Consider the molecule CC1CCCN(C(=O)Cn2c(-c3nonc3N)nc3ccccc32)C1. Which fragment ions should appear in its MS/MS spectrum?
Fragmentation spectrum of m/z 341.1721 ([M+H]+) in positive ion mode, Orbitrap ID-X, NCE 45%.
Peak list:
98.0962:100[C6H12N+] 100.1119:3[C6H14N+] 112.1119:32[C7H14N+] 126.0912:3[C7H12NO+] 140.1069:28[C8H14NO+] 144.0555:5[C8H6N3+] 157.0634:3[C9H7N3+] 172.0632:6[C10H8N2O+] 184.0744:13[C10H8N4+] 202.0612:4 212.0694:4 283.1558:20 299.1508:12 341.1723:4[C17H21N6O2+]
